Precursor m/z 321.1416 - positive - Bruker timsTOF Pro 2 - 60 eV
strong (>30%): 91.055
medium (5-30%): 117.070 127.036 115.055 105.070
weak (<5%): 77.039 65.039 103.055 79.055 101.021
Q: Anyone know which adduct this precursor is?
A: [M+H]+
Q: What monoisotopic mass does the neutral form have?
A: 320.1336
Q: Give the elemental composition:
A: C17H18F2N2O2
Q: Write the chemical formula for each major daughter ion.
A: 127.036 C7H5F2+, 117.070 C9H9+, 115.055 C9H7+, 105.070 C8H9+, 91.055 C7H7+
Q: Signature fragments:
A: 91.055 = benzyl/tropylium, 77.039 = phenyl
Q: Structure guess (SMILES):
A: c1ccccc1CC(CO)NC(=O)NCc1cc(F)ccc1F
